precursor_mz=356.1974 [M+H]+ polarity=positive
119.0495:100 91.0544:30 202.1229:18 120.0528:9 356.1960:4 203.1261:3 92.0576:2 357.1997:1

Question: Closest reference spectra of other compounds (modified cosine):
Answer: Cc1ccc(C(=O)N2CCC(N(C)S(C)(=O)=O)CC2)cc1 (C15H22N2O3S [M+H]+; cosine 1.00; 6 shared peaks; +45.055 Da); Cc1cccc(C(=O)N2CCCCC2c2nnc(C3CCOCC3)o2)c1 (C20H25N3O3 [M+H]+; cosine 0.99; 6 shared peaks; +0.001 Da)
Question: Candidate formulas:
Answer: C12H27ClFN7O2 (+0.7 ppm), C20H25N3O3 (+1.5 ppm), C12H29N5O5S (+3.3 ppm), C12H30ClN7OS (-5.6 ppm), C15H31FNO5P (-6.4 ppm); 45 CHNOPSFCl formulas within 10 ppm
Question: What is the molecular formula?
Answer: C20H25N3O3
Question: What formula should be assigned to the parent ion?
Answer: C20H26N3O3+
Question: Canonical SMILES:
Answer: Cc1ccc(C(=O)N2CCCCC2c2nnc(C3CCOCC3)o2)cc1
Question: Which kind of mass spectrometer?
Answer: Bruker timsTOF Pro 2
Question: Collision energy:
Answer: 20/40/60 eV combined
Question: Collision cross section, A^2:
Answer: 191.9
